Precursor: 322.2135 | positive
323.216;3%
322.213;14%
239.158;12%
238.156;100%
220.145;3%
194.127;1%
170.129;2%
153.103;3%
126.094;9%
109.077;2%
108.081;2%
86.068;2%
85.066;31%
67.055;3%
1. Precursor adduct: [M+H]+
2. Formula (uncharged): C17H27N3O3
3. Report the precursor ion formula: C17H28N3O3+
4. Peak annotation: 238.156 C12H20N3O2+; 153.103 C8H13N2O+; 85.066 C5H9O+
5. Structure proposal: C1CCC(OCCN2CCC(c3noc(C4CC4)n3)CC2)OC1
6. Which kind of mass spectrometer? Bruker timsTOF Pro 2
7. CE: stepped 20/40/60 eV
8. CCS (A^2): 180.6
